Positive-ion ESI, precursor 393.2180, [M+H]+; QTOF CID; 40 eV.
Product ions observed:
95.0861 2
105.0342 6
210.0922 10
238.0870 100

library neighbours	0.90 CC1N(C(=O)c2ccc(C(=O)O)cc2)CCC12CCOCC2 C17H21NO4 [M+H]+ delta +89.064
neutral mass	392.2100
candidate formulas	C24H28N2O3 (+1.9 ppm), C21H38Cl2S (+9.2 ppm), C16H29FN4O6 (+9.2 ppm); 64 CHNOPSFCl formulas within 10 ppm
formula	C24H28N2O3
fragments	238.0870 C15H12NO2+, 210.0922 C14H12NO+, 105.0342 C7H5O+
diagnostic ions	105.0342 = benzoyl
smiles	Cc1ccc(C(=O)N2CCOC3(CCCCC3)C2)cc1NC(=O)c1ccccc1
